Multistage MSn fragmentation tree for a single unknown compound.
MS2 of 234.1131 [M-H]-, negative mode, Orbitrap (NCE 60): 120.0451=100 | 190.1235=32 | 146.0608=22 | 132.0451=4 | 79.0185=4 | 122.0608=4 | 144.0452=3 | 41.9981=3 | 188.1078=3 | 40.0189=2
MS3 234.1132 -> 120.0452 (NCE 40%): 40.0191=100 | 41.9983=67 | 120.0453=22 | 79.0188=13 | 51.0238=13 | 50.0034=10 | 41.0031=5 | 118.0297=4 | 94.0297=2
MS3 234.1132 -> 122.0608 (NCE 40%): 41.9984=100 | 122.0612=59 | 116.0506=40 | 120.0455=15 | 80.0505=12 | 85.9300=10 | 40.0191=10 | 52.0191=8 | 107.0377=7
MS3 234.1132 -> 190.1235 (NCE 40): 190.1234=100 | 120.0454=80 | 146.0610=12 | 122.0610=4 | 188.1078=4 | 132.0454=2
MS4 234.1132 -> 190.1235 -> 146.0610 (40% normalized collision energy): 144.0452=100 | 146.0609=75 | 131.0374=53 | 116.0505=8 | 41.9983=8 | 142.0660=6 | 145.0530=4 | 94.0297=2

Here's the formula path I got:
C13H16NO3- -(C6H10O2)-> C7H6NO-
C13H16NO3- -(C6H8O2)-> C7H8NO-
C13H16NO3- -(CO2)-> C12H16NO- -(C3H8)-> C9H8NO-
Formula: C13H17NO3
Smiles: CC(C)C1CCc2[nH]c(=O)c(C(=O)O)cc2C1
